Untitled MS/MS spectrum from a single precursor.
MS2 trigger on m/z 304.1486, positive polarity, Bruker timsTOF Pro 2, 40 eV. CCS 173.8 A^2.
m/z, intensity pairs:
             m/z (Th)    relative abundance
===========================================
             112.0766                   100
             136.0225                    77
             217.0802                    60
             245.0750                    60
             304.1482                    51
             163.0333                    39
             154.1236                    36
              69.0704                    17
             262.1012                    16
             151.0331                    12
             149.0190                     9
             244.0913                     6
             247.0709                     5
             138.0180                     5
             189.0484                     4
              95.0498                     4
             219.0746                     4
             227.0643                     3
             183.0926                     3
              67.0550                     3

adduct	[M+H]+
formula	C16H21N3OS
rdbe	8
smiles	CC(C)NC(=O)C1CCN(c2snc3ccccc23)CC1
